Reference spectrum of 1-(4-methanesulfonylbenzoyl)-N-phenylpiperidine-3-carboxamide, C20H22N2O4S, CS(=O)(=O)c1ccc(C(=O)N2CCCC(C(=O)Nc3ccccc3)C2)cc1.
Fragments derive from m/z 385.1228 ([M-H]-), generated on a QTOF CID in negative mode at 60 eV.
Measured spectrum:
63.9623=0.06 (O2S-)
78.9868=0.64 (CH3O2S-)
80.9818=0.03
92.0511=0.73 (C6H6N-)
110.0607=0.02 (C6H8NO-)
139.9940=1.00 (C6H4O2S-)
148.0394=0.22
155.0170=0.98 (C7H7O2S-)
